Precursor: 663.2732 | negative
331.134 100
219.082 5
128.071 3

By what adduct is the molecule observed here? [2M-H]-
Suggest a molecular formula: C14H24N2O5S
Q: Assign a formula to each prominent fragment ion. 128.071 C6H10NO2-
Identify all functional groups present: carboxylic acid; amide; sulfonamide; piperidine
Tentative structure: CCS(=O)(=O)N1CCC(C(=O)NC2CCCC2C(=O)O)CC1
Annotated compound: rac-(1R,2S)-2-[1-(ethanesulfonyl)piperidine-4-amido]cyclopentane-1-carboxylic acid
Which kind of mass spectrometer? Bruker timsTOF Pro 2
Energy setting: stepped 20/40/60 eV
CCS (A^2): 250.6
